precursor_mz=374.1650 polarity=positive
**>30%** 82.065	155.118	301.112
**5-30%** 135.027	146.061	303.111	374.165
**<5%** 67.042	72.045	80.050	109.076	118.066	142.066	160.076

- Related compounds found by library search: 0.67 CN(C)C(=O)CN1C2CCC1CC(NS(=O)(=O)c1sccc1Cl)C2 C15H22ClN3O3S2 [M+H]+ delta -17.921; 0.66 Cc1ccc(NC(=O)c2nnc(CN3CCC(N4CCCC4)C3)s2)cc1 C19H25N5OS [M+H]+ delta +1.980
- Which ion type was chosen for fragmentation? [M+H]+
- What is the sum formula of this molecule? C18H23N5O2S
- What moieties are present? amide, tertiary amine, benzene ring, pyrrolidine
- Compound: 5-{[2-(dimethylcarbamoyl)pyrrolidin-1-yl]methyl}-N-(4-methylphenyl)-1,3,4-thiadiazole-2-carboxamide
- Structure, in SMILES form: Cc1ccc(NC(=O)c2nnc(CN3CCCC3C(=O)N(C)C)s2)cc1
- MS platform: Bruker timsTOF Pro 2
- CE: stepped 20/40/60 eV
- Collision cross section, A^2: 197.8
